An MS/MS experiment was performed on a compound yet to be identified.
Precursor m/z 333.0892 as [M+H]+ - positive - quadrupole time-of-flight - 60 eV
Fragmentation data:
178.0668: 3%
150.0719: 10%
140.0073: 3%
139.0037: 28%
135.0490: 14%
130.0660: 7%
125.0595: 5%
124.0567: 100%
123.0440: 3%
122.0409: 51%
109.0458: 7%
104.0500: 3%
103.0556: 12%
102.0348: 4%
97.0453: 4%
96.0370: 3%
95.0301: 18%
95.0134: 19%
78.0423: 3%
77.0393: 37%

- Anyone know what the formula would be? C16H13FN2O5
- Please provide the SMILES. c1(C(=O)NC2CCN(c3ccccc3F)C2=O)ccc(C(=O)O)o1
